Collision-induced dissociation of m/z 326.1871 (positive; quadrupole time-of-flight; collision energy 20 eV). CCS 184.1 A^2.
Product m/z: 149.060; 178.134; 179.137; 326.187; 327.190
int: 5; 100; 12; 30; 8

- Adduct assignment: [M+H]+
- Formula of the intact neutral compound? C19H23N3O2
- Canonical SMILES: CCc1ccc(O)c(C(=O)N2CCN(Cc3ccccn3)CC2)c1
